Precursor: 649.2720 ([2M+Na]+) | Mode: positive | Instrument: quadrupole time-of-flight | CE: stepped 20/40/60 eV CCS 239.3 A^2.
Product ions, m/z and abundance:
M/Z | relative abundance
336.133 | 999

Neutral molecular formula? C17H19N3O3. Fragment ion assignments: 336.133 C17H19N3NaO3+. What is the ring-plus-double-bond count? 10.
